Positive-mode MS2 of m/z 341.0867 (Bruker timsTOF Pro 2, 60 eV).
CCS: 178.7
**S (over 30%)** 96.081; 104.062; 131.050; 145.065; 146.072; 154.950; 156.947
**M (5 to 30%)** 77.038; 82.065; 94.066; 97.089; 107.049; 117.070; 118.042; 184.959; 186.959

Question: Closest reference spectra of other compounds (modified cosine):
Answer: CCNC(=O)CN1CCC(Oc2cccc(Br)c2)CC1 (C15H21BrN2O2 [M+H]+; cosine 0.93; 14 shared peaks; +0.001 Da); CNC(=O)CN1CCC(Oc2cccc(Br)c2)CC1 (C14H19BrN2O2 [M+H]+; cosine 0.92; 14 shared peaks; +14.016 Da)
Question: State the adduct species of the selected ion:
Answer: [M+H]+
Question: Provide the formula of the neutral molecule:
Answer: C15H21BrN2O2
Question: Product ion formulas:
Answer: 154.950 C6H4Br+, 146.072 C10H10O+, 145.065 C10H9O+, 131.050 C9H7O+, 107.049 C7H7O+, 104.062 C8H8+, 97.089 C6H11N+, 96.081 C6H10N+
Question: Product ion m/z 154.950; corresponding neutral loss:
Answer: C9H18N2O2
Question: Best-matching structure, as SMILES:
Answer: C(=O)(CN1CCC(Oc2cccc(Br)c2)CC1)N(C)C
